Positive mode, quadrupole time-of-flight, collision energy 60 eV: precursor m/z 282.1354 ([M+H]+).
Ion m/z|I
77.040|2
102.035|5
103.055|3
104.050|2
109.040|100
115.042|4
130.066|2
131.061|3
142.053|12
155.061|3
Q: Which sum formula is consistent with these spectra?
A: C15H15N5O
Q: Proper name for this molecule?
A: 3-{[1-(1-methyl-1H-pyrazole-3-carbonyl)azetidin-3-yl]amino}benzonitrile
Q: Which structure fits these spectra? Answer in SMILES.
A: Cn1ccc(C(=O)N2CC(Nc3cccc(C#N)c3)C2)n1
